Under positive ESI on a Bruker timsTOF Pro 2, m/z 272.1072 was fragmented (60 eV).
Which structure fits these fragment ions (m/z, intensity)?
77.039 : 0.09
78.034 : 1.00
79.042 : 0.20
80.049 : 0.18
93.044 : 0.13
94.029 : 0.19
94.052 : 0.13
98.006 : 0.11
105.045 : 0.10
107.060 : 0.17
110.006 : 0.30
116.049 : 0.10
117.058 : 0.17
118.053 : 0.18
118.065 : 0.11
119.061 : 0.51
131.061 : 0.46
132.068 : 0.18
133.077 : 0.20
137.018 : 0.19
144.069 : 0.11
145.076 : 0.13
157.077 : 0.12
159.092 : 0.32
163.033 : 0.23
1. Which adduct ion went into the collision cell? [M+H]+
2. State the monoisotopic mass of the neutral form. 271.0991
3. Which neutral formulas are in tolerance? C11H14F5NO (+1.4 ppm), C6H12F3N7O2 (-2.0 ppm), C9H22NO4PS (-2.9 ppm), C11H17N3O3S (+3.2 ppm), C12H18NO4P (+9.5 ppm); 27 CHNOPSFCl formulas within 10 ppm
4. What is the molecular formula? C11H17N3O3S
5. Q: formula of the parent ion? C11H18N3O3S+
6. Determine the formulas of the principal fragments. 131.061 C8H7N2+; 119.061 C7H7N2+; 78.034 C5H4N+
7. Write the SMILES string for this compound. NS(=O)(=O)c1cccnc1N1CCCC(CO)C1
8. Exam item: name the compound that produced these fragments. 2-[3-(hydroxymethyl)piperidin-1-yl]pyridine-3-sulfonamide
